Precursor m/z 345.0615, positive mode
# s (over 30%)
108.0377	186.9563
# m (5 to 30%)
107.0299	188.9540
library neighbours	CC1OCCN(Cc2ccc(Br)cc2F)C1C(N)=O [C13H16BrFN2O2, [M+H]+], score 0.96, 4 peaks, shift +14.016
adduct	[M+H]+
formula	C14H18BrFN2O2
precursor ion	C14H19BrFN2O2+
smiles	c1(Br)cccc(CN2CCCC2(COC)C(N)=O)c1F
instrument	Bruker timsTOF Pro 2
collision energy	60 eV
ccs	167.7
